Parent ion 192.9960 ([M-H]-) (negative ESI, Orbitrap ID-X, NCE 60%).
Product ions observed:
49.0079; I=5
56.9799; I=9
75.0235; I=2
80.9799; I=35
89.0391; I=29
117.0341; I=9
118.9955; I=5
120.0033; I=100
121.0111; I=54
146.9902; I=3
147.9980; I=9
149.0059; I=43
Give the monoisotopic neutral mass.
194.0038
Q: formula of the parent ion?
C9H5O3S-
Write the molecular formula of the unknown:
C9H6O3S
Note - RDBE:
7
Detected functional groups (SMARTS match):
carboxylic acid, phenol, benzene ring, thiophene
Inferred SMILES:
O=C(O)c1cc(O)c2sccc2c1
